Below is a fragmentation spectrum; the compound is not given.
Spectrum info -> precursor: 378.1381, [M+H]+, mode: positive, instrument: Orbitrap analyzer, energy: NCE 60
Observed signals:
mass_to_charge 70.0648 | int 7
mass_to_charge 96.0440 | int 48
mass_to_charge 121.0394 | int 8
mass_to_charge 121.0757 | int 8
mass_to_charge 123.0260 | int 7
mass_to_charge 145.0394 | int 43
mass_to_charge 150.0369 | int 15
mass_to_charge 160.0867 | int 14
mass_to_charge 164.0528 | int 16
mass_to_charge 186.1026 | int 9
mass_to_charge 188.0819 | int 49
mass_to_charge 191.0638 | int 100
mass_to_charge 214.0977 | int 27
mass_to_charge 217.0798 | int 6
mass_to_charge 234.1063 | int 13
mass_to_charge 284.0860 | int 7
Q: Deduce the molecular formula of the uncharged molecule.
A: C20H19N5OS
Q: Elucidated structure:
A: Cc1cccc2sc(N3CCN(c4cc(=O)n5ccccc5n4)CC3)nc12
Q: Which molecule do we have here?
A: 2-[4-(4-methyl-1,3-benzothiazol-2-yl)piperazin-1-yl]-4H-pyrido[1,2-a]pyrimidin-4-one
